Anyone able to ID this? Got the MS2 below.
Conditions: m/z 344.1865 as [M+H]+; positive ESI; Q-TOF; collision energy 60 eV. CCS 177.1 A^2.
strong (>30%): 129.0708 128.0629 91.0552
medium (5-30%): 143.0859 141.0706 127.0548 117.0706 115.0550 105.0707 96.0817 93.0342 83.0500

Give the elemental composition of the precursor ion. C20H26NO4+. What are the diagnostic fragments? 91.0552 = benzyl/tropylium. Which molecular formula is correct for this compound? C20H25NO4. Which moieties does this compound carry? carboxylic acid, amide, alcohol, benzene ring, piperidine. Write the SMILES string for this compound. O=C(O)C1(C(=O)N2CCCC(CO)(Cc3ccccc3)C2)CC=CC1.
